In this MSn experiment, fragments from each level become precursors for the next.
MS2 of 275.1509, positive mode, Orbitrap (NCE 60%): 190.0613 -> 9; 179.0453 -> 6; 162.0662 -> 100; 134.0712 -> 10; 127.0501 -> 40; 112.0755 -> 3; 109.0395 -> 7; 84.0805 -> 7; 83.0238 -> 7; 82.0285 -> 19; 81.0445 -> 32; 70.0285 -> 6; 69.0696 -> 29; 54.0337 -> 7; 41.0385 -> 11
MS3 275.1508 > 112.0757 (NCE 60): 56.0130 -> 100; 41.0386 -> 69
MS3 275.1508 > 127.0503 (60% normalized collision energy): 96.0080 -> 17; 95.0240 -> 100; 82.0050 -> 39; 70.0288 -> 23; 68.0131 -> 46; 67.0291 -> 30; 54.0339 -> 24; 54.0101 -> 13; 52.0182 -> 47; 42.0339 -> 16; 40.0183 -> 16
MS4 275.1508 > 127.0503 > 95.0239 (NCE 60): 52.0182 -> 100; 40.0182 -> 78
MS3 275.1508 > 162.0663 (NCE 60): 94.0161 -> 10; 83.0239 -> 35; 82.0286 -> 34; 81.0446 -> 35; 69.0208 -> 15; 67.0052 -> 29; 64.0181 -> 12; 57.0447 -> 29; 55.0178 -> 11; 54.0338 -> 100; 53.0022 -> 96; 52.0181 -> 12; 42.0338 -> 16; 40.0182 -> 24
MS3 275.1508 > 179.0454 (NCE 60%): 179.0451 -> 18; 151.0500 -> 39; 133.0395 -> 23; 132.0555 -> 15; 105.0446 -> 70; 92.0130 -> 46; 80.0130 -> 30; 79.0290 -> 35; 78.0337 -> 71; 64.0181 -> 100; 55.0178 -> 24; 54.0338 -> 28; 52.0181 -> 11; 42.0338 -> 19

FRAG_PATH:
C14H19N4O2+ -(C8H9N3O)-> C6H10NO+
C14H19N4O2+ -(C6H11NO)-> C8H8N3O+
{"adduct": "[M+H]+", "formula": "C14H18N4O2", "smiles": "COc1ccc2nc(C)c(C(=O)N3CCCCC3)n2n1"}
